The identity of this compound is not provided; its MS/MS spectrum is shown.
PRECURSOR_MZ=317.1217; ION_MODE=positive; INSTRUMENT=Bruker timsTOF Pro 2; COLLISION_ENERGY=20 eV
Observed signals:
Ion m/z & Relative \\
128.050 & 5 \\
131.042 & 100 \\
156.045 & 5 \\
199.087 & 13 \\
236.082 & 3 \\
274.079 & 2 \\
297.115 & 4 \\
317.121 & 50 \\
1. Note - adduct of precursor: [M+H]+
2. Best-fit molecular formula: C16H14F2N4O
3. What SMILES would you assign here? CN(Cc1nccn1C(F)F)C(=O)c1ccc2ccccc2n1
